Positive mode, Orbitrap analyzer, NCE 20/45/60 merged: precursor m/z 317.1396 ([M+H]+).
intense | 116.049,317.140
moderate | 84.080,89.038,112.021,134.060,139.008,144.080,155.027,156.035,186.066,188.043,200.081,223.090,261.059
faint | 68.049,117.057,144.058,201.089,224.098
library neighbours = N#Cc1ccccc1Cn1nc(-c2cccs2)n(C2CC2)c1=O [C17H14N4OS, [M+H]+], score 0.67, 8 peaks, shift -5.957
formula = C19H16N4O
fragments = 186.066 C10H8N3O+, 116.049 C8H6N+, 89.038 C7H5+
smiles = N#Cc1ccccc1Cn1nc(C2CC2)n(-c2ccccc2)c1=O
